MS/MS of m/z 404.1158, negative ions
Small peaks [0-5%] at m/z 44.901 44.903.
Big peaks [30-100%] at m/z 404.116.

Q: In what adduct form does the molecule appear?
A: [M-H]-
Q: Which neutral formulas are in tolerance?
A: C15H21ClF5N3O2 (-2.9 ppm), C23H20ClN3O2 (-3.3 ppm), C16H25ClF4NO2P (-4.1 ppm), C17H25Cl2F4NO (-4.6 ppm); 77 CHNOPSFCl formulas within 5 ppm
Q: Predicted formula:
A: C23H20ClN3O2
Q: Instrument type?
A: Orbitrap ID-X
Q: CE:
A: NCE 20
